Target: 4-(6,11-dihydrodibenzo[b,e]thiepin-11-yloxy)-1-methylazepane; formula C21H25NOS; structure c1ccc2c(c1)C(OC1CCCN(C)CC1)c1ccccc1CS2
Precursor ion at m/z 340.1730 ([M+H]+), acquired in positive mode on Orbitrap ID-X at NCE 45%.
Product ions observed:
44.0494/5% 58.0649/4% 83.0853/3% 84.0805/12% 110.0962/5% 128.1068/13% 130.1225/34% 178.0778/55% 179.0856/7% 211.0578/100%
340.1732/7%
